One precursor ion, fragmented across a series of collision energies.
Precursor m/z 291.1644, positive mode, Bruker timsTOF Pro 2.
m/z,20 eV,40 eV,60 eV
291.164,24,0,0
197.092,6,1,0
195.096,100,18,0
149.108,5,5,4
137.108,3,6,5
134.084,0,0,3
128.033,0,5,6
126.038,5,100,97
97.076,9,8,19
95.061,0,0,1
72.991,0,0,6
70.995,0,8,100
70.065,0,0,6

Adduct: [M+H]+
Fragments: 195.096 C10H15N2S+, 126.038 C6H8NS+, 97.076 C5H9N2+
Formula: C15H22N4S
Smiles: CCc1nc(CN2CCCC2c2nc(C)c(C)[nH]2)cs1
